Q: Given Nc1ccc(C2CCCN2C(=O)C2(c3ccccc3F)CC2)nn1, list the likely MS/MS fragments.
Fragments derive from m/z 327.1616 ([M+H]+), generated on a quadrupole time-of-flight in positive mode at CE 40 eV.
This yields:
Major at m/z 135.0611 [C9H8F+] 148.0877.
Moderate at m/z 109.0458 [C7H6F+] 115.0553 131.0614 133.0457 [C9H6F+] 133.0643 146.0720.
